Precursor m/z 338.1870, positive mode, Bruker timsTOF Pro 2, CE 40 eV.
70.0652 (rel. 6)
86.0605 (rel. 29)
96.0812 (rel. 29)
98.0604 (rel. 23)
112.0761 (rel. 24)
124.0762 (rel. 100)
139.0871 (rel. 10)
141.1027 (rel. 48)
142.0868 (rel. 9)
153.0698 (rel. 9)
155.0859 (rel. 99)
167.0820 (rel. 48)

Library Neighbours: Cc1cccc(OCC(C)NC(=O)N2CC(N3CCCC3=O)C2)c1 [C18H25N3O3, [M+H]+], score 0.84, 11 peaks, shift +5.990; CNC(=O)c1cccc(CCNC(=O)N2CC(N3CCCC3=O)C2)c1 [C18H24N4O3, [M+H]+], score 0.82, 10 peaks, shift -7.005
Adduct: [M+H]+
Candidate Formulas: C17H24FN3O3 (-1.3 ppm), C20H23N3O2 (+2.1 ppm), C19H28ClNO2 (-3.4 ppm); 30 CHNOPSFCl formulas within 10 ppm
Formula: C20H23N3O2
Diagnostic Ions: 70.0652 = pyrrolinium (proline/pyrrolidine immonium)
Smiles: O=C(NCCc1cccc2ccccc12)N1CC(N2CCCC2=O)C1
Name: N-[2-(naphthalen-1-yl)ethyl]-3-(2-oxopyrrolidin-1-yl)azetidine-1-carboxamide
